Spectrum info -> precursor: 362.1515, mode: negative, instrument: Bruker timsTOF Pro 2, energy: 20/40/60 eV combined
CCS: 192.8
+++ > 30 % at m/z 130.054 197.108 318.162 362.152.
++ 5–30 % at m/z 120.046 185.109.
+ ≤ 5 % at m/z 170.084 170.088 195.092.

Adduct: [M-H]-
Neutral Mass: 363.1583
Precursor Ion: C21H20N3O3-
Fragments: 318.162 C20H20N3O-; 197.108 C13H13N2-; 185.109 C12H13N2-; 130.054 C8H6N2-; 120.046 C7H6NO-
Formula: C21H21N3O3
Groups: carboxylic acid; amide; benzene ring; piperidine; imidazole
Smiles: OC(=O)c1ccc(C(=O)N2CCC(Cc3nc4ccccc4[nH]3)CC2)cc1
Name: 4-{4-[(1H-1,3-benzodiazol-2-yl)methyl]piperidine-1-carbonyl}benzoic acid
